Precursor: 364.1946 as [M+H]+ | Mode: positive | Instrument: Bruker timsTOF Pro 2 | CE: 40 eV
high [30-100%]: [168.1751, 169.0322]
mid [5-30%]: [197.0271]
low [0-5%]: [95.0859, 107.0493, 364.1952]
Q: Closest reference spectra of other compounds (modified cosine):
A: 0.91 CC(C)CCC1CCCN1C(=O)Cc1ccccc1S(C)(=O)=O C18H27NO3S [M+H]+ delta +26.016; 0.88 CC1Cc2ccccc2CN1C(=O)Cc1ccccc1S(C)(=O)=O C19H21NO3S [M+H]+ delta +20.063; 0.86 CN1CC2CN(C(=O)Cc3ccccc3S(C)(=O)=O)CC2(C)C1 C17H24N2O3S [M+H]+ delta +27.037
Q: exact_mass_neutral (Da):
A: 363.1868
Q: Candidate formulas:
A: C20H29NO3S (+1.4 ppm), C15H30ClN5OS (+3.8 ppm), C21H22FN5 (+3.9 ppm), C12H25F4N5O3 (-5.6 ppm), C11H28F2N5O4P (+7.2 ppm); 41 CHNOPSFCl formulas within 10 ppm
Q: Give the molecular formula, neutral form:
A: C20H29NO3S
Q: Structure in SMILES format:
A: CC1CCN(C(=O)Cc2ccccc2S(C)(=O)=O)CC12CCCCC2
